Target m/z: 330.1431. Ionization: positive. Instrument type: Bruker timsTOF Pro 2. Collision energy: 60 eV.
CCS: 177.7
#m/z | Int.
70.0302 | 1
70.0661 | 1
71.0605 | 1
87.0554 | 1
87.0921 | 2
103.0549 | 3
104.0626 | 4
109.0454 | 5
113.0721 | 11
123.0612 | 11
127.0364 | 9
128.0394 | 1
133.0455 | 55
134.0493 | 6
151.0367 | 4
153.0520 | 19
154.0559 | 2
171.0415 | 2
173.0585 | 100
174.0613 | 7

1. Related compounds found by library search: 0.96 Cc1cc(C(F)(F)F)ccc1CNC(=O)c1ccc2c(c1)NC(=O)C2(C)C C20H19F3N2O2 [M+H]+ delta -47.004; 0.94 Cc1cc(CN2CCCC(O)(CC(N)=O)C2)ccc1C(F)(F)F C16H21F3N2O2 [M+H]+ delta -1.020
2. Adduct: [M+H]+
3. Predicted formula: C15H18F3N3O2
4. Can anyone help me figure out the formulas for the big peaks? 113.0721 C5H9N2O+
5. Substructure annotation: lactam, urea, benzene ring, piperazine, trifluoromethyl
6. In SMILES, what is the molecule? CC1C(=O)NCCN1C(=O)NCc1ccc(C(F)(F)F)cc1C
7. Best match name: 2-methyl-N-{[2-methyl-4-(trifluoromethyl)phenyl]methyl}-3-oxopiperazine-1-carboxamide
